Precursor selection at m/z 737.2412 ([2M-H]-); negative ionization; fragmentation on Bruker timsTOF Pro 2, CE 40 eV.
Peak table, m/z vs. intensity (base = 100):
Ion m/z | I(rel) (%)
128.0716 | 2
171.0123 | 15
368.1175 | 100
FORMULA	C17H23NO6S
FRAGMENTS	368.1175 C17H22NO6S-, 171.0123 C7H7O3S-
NAME	1-[4-(4-methanesulfonylphenoxy)butanoyl]-3-methylpyrrolidine-3-carboxylic acid
SMILES	CC1(C(=O)O)CCN(C(=O)CCCOc2ccc(S(C)(=O)=O)cc2)C1
